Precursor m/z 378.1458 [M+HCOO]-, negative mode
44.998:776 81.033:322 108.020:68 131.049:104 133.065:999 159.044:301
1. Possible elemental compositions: C20H19N3O2 (-0.4 ppm), C10H17F2N9O2 (+0.8 ppm), C11H25ClFN3O5 (+2.8 ppm), C14H25Cl2N5 (-3.3 ppm); 23 CHNOPSFCl formulas within 5 ppm
2. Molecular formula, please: C20H19N3O2
3. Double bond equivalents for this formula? 13
4. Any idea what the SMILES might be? c1c(NC(=O)C2CCOc3ccccc32)cnn1Cc1ccccc1
5. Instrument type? Orbitrap ID-X
6. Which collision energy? 60% (normalized)
